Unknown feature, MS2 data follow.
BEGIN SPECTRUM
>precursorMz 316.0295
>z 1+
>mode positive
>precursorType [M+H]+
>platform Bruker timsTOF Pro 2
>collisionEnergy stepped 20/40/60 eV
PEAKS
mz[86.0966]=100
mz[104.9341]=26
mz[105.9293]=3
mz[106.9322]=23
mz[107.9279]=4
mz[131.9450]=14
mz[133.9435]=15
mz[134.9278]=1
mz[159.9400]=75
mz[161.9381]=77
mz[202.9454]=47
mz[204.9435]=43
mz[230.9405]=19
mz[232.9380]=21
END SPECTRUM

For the [M+H]+ case the neutral comes to 316.0295 - 1.0073 = 315.0222 Da.
Elemental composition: C11H14BrN3O3, +1.2 ppm, RDBE 6.
Going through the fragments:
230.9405 C6H4BrN2O3+, loss of C5H11N
202.9454 C5H4BrN2O2+, loss of C6H11NO
86.0966 C5H12N+, loss of C6H3BrN2O3
Formula C11H14BrN3O3 - structure CCN(C(=O)Cn1cc(Br)c(=O)[nH]c1=O)C1CC1.
